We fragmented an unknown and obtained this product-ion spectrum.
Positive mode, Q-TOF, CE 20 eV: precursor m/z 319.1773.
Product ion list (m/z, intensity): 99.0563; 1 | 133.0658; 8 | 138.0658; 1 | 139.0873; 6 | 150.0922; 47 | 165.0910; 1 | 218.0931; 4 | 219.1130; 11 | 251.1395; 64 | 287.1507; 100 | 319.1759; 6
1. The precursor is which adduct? [M+H]+
2. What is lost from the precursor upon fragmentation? CH4O (methanol) to 287.1507
3. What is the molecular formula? C16H22N4O3
4. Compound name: N-[2-(1H-imidazol-1-yl)ethyl]-2-[5-(methoxymethyl)furan-2-yl]pyrrolidine-1-carboxamide
5. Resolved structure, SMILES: C(CNC(=O)N1CCCC1c1ccc(COC)o1)n1ccnc1
